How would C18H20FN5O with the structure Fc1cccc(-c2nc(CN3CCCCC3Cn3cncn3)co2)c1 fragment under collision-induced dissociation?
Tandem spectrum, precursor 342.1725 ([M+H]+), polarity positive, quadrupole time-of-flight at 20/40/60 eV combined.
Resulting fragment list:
101.039:17 121.045:100 148.056:39 176.051:33 273.141:81 342.173:27
